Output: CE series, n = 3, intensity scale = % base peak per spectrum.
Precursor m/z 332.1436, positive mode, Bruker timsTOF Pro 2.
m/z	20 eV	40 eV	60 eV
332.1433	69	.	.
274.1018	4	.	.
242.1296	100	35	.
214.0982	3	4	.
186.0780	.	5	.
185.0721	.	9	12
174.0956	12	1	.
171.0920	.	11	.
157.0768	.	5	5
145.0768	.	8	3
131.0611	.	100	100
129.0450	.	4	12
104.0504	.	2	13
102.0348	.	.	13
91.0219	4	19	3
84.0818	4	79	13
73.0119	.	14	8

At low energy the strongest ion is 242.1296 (C14H16N3O+), but at high energy 131.0611 (C8H7N2+) outgrows it.
1. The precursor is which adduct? [M+H]+
2. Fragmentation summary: 242.1296 C14H16N3O+; 185.0721 C11H9N2O+; 174.0956 C8H16NOS+; 171.0920 C11H11N2+; 131.0611 C8H7N2+; 129.0450 C8H5N2+; 104.0504 C7H6N+; 102.0348 C7H4N+
3. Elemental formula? C17H21N3O2S
4. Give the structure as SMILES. CC1CN(C2CCN(c3ccc(C#N)cc3)C2=O)CC(C)S1=O
